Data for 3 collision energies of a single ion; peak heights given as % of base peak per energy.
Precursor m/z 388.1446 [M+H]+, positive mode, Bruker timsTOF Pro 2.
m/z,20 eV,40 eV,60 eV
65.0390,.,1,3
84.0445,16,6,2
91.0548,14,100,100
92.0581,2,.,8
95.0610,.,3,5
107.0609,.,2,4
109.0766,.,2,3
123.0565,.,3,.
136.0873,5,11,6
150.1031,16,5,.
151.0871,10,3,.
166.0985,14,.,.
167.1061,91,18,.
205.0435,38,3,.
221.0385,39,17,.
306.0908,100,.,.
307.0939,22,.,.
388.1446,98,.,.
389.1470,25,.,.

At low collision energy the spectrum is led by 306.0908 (C14H16N3O3S+); at high energy, 91.0548 (C7H7+) takes over.
Formula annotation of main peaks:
306.0908 C14H16N3O3S+; 205.0435 C10H9N2OS+; 166.0985 C8H12N3O+; 150.1031 C8H12N3+; 136.0873 C7H10N3+; 91.0548 C7H7+; 84.0445 C4H6NO+
What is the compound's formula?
C18H21N5O3S
Molecule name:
1-benzyl-N-[(2R,3S)-2-(1-methyl-1H-pyrazol-4-yl)oxolan-3-yl]-1H-pyrazole-4-sulfonamide
Structure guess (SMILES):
Cn1cc(C2OCCC2NS(=O)(=O)c2cnn(Cc3ccccc3)c2)cn1
